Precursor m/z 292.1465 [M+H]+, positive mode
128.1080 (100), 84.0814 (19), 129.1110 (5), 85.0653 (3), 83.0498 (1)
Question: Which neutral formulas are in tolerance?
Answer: C10H21F4N3S (0.0 ppm), C15H18FN3O2 (+3.2 ppm), C18H17N3O (+7.1 ppm); 19 CHNOPSFCl formulas within 10 ppm
Question: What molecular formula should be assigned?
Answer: C15H18FN3O2
Question: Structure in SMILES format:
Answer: CN(Cc1nc(-c2ccccc2F)no1)CC1CCCO1
Question: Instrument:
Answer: Bruker timsTOF Pro 2
Question: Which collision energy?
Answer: stepped 20/40/60 eV
Question: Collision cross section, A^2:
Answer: 168.4
